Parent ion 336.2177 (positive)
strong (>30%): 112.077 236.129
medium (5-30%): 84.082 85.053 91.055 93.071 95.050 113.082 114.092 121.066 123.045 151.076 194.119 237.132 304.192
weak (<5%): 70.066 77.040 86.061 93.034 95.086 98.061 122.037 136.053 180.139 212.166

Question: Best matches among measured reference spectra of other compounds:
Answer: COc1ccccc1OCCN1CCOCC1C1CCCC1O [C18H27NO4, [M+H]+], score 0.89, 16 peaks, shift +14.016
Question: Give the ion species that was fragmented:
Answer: [M+H]+
Question: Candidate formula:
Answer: C19H29NO4
Question: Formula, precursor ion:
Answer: C19H30NO4+
Question: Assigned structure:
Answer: COc1ccccc1OCCN1CCOCC1C1CCCC1OC
Question: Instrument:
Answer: Bruker timsTOF Pro 2
Question: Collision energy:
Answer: 40 eV
Question: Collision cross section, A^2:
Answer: 176.1
